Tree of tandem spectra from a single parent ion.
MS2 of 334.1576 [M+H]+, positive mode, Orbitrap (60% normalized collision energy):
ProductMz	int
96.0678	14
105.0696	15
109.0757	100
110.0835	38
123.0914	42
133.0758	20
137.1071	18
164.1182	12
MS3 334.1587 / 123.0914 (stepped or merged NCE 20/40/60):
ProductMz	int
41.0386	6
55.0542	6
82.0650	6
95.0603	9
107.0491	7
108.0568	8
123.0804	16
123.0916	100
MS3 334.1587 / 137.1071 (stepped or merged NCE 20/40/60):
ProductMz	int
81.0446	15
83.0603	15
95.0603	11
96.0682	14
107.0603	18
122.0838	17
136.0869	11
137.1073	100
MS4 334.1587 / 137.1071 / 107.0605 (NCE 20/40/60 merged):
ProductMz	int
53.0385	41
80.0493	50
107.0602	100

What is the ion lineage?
C17H24N3O2S+, minus C10H13NO2S gives C7H11N2+
C17H24N3O2S+, minus C9H11NO2S gives C8H13N2+, minus C2H6 gives C6H7N2+
Question: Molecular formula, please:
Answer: C17H23N3O2S
Question: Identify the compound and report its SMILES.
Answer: Cc1ccc(S(=O)(=O)N2CCC(c3cncn3C)CC2)cc1C
